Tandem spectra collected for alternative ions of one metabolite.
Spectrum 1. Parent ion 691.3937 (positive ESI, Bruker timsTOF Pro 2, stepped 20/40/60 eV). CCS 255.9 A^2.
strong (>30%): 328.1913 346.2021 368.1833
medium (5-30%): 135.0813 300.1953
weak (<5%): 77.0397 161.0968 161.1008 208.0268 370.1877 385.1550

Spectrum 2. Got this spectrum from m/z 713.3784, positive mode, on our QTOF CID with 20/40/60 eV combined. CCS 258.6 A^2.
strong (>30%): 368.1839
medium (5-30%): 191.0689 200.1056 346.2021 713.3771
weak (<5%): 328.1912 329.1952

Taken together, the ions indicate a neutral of 345.1932 from 691.3937 as [2M+H]+; 345.1946 from 713.3784 as [2M+Na]+.
FORMULA: C20H27NO4
FRAGMENTS: from the [2M+Na]+ precursor, 368.1839 C20H27NNaO4+; 328.1912 C20H26NO3+; 200.1056 C11H15NNaO+; 191.0689 C9H12NaO3+
SMILES: COc1ccc2c(c1)N(C(=O)CC1(C(=O)O)CCCCC1)CCCC2
